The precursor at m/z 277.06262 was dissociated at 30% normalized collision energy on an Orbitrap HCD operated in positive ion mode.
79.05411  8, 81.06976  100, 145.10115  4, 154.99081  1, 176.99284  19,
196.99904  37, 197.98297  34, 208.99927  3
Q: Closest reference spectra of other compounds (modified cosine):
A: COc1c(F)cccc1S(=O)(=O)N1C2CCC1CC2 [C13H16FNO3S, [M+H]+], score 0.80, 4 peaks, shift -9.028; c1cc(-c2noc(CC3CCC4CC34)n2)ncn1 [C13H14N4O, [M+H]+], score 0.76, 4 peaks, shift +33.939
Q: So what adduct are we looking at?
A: [M+H-H2O]+
Q: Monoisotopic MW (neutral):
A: 294.0650
Q: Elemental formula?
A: C11H13F3N2O2S
Q: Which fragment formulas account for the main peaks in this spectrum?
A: 208.99927 C6H4F3N2OS+, 196.99904 C5H4F3N2OS+, 176.99284 C5H3F2N2OS+, 81.06976 C6H9+, 79.05411 C6H7+
Q: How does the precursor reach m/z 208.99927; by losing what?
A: C5H8
Q: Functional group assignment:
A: amide, alcohol, thiazole, trifluoromethyl
Q: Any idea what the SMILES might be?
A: C1(O)(CNC(=O)c2ncsc2C(F)(F)F)CCCC1
